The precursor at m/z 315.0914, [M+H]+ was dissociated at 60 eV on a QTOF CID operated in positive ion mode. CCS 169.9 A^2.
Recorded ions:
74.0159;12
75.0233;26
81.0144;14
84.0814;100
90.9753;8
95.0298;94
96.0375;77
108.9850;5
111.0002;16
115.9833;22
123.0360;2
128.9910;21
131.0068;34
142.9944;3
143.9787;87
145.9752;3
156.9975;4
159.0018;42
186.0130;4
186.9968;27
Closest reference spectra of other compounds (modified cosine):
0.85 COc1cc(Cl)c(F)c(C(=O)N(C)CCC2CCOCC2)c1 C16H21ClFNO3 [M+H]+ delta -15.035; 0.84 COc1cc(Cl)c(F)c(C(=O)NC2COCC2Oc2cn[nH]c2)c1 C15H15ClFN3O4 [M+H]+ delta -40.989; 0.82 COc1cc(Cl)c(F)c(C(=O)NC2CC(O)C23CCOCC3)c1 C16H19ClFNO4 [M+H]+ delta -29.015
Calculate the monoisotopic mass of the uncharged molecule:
314.0833
Formulas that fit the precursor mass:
C9H20Cl2N6S (-1.9 ppm), C14H16ClFN2O3 (+2.5 ppm), C12H18ClF3N2S (+3.2 ppm), C10H9F3N8O (-3.2 ppm), C11H17ClF6O (-9.8 ppm); 65 CHNOPSFCl formulas within 10 ppm
Formula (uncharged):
C14H16ClFN2O3
Groups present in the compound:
amide, lactam, methoxy, benzene ring, aryl fluoride, aryl chloride
Compound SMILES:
COc1cc(Cl)c(F)c(C(=O)NC2CCCCNC2=O)c1
